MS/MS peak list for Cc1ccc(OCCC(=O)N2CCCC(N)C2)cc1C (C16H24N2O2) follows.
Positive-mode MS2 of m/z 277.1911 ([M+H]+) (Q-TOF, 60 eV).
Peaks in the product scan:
intense, above 30% of base peak: 77.039 [C6H5+]; 84.081 [C5H10N+]; 103.054 [C8H7+]; 105.071 [C8H9+]; 107.086 [C8H11+]
moderate, 5-30%: 79.054 [C6H7+]; 91.054 [C7H7+]; 95.061 [C5H7N2+]; 108.057 [C7H8O+]; 133.075 [C8H9N2+]
faint, below 5%: 144.103 [C7H14NO2+]
Ion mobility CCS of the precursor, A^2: 165.7
